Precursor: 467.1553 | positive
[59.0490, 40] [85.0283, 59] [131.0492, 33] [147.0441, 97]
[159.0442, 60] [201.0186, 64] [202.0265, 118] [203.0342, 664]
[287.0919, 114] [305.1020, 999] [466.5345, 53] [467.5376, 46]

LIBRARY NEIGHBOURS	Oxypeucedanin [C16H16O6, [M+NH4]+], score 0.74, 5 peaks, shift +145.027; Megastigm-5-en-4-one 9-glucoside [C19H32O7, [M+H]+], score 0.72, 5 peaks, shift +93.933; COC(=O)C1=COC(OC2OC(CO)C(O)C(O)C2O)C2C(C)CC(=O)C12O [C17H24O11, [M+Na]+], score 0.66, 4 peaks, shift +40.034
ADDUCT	[M+H]+
NEUTRAL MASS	466.1475
CANDIDATE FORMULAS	C24H20F6N2O (+0.1 ppm), C18H31ClN4O4S2 (+1.1 ppm), C22H26O11 (+1.1 ppm), C23H28ClFN2O3S (-2.8 ppm); 168 CHNOPSFCl formulas within 5 ppm
FORMULA	C22H26O11
FRAGMENTS	305.1020 C16H17O6+; 287.0919 C16H15O5+; 203.0342 C11H7O4+; 202.0265 C11H6O4+; 201.0186 C11H5O4+
RDBE	10
CLASS	Furanocoumarins
GROUPS	alcohol, glycoside, benzene ring, furan
SMILES	c1(OCC(O)C(C)(C)OC2OC(CO)C(O)C(O)C2O)c2ccoc2cc2oc(=O)ccc12
REPORTED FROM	Prangos pabularia
INSTRUMENT	Orbitrap ID-X
COLLISION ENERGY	merged NCE 20/45/60
